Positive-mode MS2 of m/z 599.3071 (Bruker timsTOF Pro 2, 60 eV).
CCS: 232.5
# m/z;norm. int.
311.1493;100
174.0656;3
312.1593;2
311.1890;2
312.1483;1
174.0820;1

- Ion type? [2M+Na]+
- Top-ranked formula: C15H20N4O2
- Formula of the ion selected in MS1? C30H40N8NaO4+
- Which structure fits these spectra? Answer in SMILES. Cn1ccc(CCNC(=O)N2CCCc3occc3C2)n1
